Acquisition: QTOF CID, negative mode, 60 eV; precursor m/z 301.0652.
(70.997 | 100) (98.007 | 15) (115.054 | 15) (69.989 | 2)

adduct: [M-H]-
formula: C15H14N2O3S
fragments: 115.054 C9H7-, 98.007 C4H4NS-
smiles: Cc1ncsc1C(=O)NC1CC(C(=O)O)c2ccccc21
